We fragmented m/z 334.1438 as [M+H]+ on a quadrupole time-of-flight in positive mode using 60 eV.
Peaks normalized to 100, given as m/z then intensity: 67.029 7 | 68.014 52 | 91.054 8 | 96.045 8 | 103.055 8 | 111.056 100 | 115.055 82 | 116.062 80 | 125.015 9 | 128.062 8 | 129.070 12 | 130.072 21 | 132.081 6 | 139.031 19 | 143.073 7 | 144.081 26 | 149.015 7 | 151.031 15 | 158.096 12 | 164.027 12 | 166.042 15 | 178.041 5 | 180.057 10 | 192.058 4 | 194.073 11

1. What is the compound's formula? C16H20ClN5O
2. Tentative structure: CCn1cc(C(=O)NCCN2CCc3c(Cl)cccc3C2)nn1
